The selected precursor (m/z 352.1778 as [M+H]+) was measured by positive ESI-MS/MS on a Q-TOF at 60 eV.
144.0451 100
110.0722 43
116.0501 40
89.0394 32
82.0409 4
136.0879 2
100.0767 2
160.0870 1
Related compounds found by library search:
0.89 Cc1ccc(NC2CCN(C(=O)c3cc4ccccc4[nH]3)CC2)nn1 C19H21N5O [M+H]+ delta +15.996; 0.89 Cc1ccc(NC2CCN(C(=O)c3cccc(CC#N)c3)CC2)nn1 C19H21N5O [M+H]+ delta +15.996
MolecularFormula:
C19H21N5O2
Fragment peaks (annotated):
144.0451 C9H6NO+, 116.0501 C8H6N+, 110.0722 C5H8N3+
Exam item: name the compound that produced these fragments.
2-[(2S,4R)-4-methoxy-2-{5H,6H,7H-pyrrolo[2,1-c][1,2,4]triazol-3-yl}pyrrolidine-1-carbonyl]-1H-indole
Canonical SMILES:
COC1CC(c2nnc3n2CCC3)N(C(=O)c2cc3ccccc3[nH]2)C1
